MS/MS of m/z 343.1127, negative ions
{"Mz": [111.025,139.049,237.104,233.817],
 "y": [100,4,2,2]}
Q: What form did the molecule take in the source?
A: [M-H]-
Q: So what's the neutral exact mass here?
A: 344.1206
Q: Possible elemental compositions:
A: C15H21FN2O4S (-1.8 ppm), C11H20F3N4O3P (-7.4 ppm), C15H22Cl2N4O (+8.5 ppm), C15H21F5OS (-9.7 ppm); 82 CHNOPSFCl formulas within 10 ppm
Q: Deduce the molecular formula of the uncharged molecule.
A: C15H21FN2O4S
Q: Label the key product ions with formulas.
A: 111.025 C6H4FO-
Q: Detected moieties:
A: sulfone, urea, benzene ring, aryl fluoride
Q: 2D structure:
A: C(=O)(NCC(C)Oc1ccccc1F)N1CCS(=O)(=O)CC1C
Q: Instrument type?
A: Bruker timsTOF Pro 2
Q: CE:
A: 20 eV
Q: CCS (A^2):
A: 189.1
